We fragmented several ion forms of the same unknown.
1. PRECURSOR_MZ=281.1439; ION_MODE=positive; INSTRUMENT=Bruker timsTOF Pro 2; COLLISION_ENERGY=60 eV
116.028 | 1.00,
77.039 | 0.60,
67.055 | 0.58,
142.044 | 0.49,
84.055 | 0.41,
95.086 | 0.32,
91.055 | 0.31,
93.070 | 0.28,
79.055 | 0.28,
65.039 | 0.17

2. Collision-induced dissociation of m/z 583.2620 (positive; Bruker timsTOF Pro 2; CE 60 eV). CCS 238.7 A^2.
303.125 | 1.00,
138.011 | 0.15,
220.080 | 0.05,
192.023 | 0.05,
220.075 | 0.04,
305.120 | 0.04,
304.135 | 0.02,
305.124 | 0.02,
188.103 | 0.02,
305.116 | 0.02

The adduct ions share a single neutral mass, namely 280.1366 from 281.1439 as [M+H]+, 280.1364 from 583.2620 as [2M+Na]+.
formula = C13H20N4OS
fragments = from the [2M+Na]+ precursor, 303.125 C13H20N4NaOS+, 138.011 C5H4N3S+
smiles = CC(Sc1nncn1C)C(=O)NCC1(C2CC2)CC1
